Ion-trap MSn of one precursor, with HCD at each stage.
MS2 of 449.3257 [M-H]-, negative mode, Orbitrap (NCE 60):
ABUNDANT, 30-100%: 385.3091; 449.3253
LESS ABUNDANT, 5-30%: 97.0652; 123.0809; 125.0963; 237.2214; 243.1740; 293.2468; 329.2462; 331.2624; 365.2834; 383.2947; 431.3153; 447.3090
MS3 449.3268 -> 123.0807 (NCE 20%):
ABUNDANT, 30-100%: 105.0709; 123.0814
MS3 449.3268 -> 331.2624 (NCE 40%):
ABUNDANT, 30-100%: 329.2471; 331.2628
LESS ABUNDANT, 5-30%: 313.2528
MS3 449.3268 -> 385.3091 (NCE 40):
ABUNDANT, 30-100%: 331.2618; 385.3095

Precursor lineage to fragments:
C27H45O5- -(C19H34O4)-> C8H11O-
C27H45O5- -(C5H10O3)-> C22H35O2-
C27H45O5- -(CH4O3)-> C26H41O2-
FORMULA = C27H46O5
SMILES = CCC1C(O)C2C(CC(O)C3(C)C(C(C)CC(C)C(=O)O)CCC23)C2(C)CCC(O)CC12
